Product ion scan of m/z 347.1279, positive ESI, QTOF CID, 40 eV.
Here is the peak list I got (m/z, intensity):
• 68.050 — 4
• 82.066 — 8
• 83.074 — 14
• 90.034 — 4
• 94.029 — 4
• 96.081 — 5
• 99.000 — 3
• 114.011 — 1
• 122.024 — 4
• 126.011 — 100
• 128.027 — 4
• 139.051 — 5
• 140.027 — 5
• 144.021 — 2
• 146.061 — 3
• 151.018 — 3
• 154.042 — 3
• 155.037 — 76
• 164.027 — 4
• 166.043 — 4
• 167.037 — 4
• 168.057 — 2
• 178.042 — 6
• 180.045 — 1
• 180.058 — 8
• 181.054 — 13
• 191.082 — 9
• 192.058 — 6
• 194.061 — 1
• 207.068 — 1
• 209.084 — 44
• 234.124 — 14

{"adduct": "[M+H]+", "formula": "C17H19ClN4O2", "groups": "amide, tertiary amine, pyridine, piperidine, aryl chloride", "name": "4-({1-[(5-chloropyridin-2-yl)methyl]piperidin-4-yl}oxy)pyridine-2-carboxamide", "smiles": "NC(=O)c1cc(OC2CCN(Cc3ccc(Cl)cn3)CC2)ccn1"}
